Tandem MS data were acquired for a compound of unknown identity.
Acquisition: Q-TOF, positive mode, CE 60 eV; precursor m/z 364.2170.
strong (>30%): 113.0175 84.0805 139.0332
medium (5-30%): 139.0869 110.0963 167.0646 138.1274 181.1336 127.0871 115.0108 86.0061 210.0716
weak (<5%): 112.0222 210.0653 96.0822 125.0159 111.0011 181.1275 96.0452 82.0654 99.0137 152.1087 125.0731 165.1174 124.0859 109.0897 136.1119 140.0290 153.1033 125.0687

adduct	[M+H]+
formula	C18H29N5OS
name	3-(1-cyclobutylpiperidin-4-yl)-1-[1-(1,3-thiazol-2-yl)piperidin-4-yl]urea
smiles	C1CC(NC(=O)NC2CCN(c3nccs3)CC2)CCN1C1CCC1
